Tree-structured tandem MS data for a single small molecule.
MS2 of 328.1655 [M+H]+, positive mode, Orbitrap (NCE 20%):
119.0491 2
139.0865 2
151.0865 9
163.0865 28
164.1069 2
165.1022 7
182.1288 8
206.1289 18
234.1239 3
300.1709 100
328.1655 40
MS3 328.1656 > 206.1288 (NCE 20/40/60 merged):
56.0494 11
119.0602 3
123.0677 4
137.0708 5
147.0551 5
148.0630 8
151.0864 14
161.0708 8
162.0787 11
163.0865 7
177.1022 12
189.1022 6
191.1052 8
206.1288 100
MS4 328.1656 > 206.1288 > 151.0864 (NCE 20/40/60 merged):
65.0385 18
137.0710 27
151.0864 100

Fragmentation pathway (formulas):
C18H22N3O3+ -(C7H6O2)-> C11H16N3O+ -(C3H5N)-> C8H11N2O+
Q: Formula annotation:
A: C18H21N3O3
Q: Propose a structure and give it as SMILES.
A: c1(OC)cc(N2CCN(CCOc3ccccc3)CC2=O)ccn1
